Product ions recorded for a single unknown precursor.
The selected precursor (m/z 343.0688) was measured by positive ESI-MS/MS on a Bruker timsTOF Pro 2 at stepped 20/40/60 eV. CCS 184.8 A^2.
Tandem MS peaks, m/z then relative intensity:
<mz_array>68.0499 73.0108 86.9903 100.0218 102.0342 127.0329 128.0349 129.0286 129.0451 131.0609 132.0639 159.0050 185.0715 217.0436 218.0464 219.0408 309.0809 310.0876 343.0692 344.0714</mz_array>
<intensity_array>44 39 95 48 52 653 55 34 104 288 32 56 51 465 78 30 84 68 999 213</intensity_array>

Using [M+H]+, the arithmetic 343.0688 - 1.0073 gives 342.0615 Da for M.
118 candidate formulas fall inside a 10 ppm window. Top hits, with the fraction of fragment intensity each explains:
C13H15FN4O2S2 -1.5 ppm, 84%
C10H13F3N4O4S +1.6 ppm, 82%
C16H14N4OS2 +1.8 ppm, 82%
C15H16ClFN2O2S +3.0 ppm, 83%
C14H19N2O2PS2 -3.0 ppm, 77%
Result: C16H14N4OS2 (+1.8 ppm, RDBE 12). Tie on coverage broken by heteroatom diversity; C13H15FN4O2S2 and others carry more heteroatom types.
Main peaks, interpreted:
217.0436 C11H9N2OS+, loss of C5H6N2S
159.0050 C5H7N2S2+, loss of C11H8N2O
131.0609 C8H7N2+, loss of C8H8N2OS2
129.0451 C8H5N2+, loss of C8H10N2OS2
127.0329 C5H7N2S+, loss of C11H8N2OS
102.0342 C7H4N+, loss of C9H11N3OS2
86.9903 C3H3OS+, loss of C13H12N4S
Fragment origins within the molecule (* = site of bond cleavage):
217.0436 *SC1CCN(c2ccc(C#N)cc2)C1=O
159.0050 *Sc1nnc(C2CC2)s1
131.0609 *CN(*)c1ccc(C#N)cc1
129.0451 *CN(*)c1ccc(C#N)cc1
Answer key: 4-{3-[(5-cyclopropyl-1,3,4-thiadiazol-2-yl)sulfanyl]-2-oxopyrrolidin-1-yl}benzonitrile (C16H14N4OS2); SMILES N#Cc1ccc(N2CCC(Sc3nnc(C4CC4)s3)C2=O)cc1
